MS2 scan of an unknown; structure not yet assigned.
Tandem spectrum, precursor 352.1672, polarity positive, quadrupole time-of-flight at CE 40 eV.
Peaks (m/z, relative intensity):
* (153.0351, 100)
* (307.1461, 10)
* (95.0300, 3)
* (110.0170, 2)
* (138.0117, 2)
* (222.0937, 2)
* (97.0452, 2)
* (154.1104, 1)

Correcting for [M+H]+, the parent compound comes out at 352.1672 - 1.0073 = 351.1599 Da.
Of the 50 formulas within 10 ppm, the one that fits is C17H22FN3O4 (+1.4 ppm, RDBE 8).
Here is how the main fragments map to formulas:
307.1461 C16H20FN2O3+, loss of formamide (or NH3 + CO) (CH3NO)
153.0351 C8H6FO2+, loss of C9H17N3O2
Annotated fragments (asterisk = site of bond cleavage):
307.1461 *C1(N2CCN(C(=O)c3cc(F)ccc3OC)CC2)CCOC1
153.0351 *C(=O)c1cc(F)ccc1OC
Identified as 3-[4-(5-fluoro-2-methoxybenzoyl)piperazin-1-yl]oxolane-3-carboxamide (C17H22FN3O4); SMILES: COc1ccc(F)cc1C(=O)N1CCN(C2(C(N)=O)CCOC2)CC1
